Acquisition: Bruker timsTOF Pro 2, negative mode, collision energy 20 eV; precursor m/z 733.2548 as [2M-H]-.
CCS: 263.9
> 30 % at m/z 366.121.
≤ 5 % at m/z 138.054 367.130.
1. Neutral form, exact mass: 367.1299
2. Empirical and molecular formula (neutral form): C17H22ClN3O4
